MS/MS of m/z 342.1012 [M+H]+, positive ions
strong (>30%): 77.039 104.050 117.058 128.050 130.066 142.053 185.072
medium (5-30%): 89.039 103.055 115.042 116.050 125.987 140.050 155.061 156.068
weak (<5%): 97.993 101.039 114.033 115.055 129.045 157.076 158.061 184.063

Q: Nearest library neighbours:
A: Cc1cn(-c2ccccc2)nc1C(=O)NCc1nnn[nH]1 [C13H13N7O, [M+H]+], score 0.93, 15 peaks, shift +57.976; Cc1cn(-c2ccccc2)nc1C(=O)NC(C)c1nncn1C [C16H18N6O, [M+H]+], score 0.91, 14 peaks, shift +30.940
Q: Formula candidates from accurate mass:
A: C18H16ClN3O2 (+2.4 ppm), C10H13FN9O2P (+7.4 ppm), C15H16FNO7 (+8.3 ppm); 79 CHNOPSFCl formulas within 10 ppm
Q: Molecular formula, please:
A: C18H16ClN3O2
Q: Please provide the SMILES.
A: COc1ccc(Cl)c(NC(=O)c2nn(-c3ccccc3)cc2C)c1
Q: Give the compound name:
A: N-(2-chloro-5-methoxyphenyl)-4-methyl-1-phenyl-1H-pyrazole-3-carboxamide
Q: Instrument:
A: Bruker timsTOF Pro 2
Q: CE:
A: 60 eV
Q: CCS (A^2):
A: 181.0
